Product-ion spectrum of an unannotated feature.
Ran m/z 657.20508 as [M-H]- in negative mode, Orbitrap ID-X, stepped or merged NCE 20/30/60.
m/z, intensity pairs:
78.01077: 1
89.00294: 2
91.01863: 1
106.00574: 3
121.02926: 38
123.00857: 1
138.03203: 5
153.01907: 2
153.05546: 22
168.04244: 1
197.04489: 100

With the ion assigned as [M-H]-, the free molecule has mass 657.20508 + 1.0073 = 658.2124.
Candidates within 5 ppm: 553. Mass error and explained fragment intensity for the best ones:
C29H42Cl2F2O10 +0.1 ppm, 100%
C30H34N4O13 +0.2 ppm, 100%
C41H35ClO6 +0.2 ppm, 100%
C29H38O17 +2.2 ppm, 100%
Fragment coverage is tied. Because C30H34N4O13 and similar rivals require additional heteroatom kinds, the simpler C29H38O17 is chosen (+2.2 ppm; RDBE 11).
Proposed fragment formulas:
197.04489 C9H9O5-, loss of C20H28O12
153.05546 C8H9O3-, loss of C21H28O14
138.03203 C7H6O3-, loss of C22H31O14
121.02926 C7H5O2-, loss of C22H32O15
The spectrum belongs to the C29H38O17 compound COc1cc(C(=O)OCC2(O)COC(OCC3OC(Oc4c(OC)cc(CO)cc4OC)C(O)C(O)C3O)C2O)cc(OC)c1O.
